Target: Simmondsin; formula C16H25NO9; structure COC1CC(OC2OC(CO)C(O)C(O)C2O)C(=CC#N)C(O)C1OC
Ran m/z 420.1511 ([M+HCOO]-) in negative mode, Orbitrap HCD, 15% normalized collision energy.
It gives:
moz: [44.9976,162.0551,420.1505,179.0552,161.0447,292.0816,89.0238,194.0813,119.0343,101.0238,132.0447,71.0133,143.0341,59.0133,113.0238,324.1082]
intensity: [1.00,0.58,0.27,0.17,0.15,0.09,0.09,0.05,0.05,0.05,0.04,0.04,0.03,0.03,0.03,0.02]
ion: ["CHO2-","C9H8NO2-",null,"C6H11O6-","C6H9O5-","C14H14NO6-","C3H5O3-","C10H12NO3-","C4H7O4-","C4H5O3-","C8H6NO-","C3H3O2-","C6H7O4-","C2H3O2-","C5H5O3-","C15H18NO7-"]
